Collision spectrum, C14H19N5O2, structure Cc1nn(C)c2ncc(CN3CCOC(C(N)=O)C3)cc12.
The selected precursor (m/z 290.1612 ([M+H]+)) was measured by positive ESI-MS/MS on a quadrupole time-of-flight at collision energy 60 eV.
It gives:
>30%: 160.0877 [C9H10N3+]. 5-30%: 92.0501 [C6H6N+] / 118.0540 / 131.0613 [C8H7N2+] / 132.0690 / 144.0572 [C8H6N3+] / 145.0641 / 159.0799.
